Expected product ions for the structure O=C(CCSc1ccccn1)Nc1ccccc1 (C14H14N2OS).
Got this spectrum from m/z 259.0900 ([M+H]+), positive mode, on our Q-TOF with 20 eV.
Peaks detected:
112.022:100[C5H6NS+] 148.076:80[C9H10NO+] 166.033:18[C8H8NOS+] 106.065:3[C7H8N+] 259.090:3[C14H15N2OS+] 94.065:2[C6H8N+]
CCS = 157.3
